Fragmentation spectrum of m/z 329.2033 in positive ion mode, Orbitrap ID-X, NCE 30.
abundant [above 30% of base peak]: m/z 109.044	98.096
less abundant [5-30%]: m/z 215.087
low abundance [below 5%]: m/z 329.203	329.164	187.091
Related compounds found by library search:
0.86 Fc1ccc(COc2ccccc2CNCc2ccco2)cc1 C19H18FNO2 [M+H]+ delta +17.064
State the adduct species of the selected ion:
[M+H]+
Suggest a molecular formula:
C20H25FN2O
PRECURSOR_FORMULA:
C20H26FN2O+
For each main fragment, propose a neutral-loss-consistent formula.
215.087 C14H12FO+; 109.044 C7H6F+; 98.096 C6H12N+
Q: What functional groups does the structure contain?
secondary amine, benzene ring, piperidine, aryl fluoride
Structure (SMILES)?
Fc1ccccc1COc1ccccc1CNCC1CCNCC1
Compound:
1-{2-[(2-fluorobenzyl)oxy]phenyl}-N-(piperidin-4-ylmethyl)methanamine
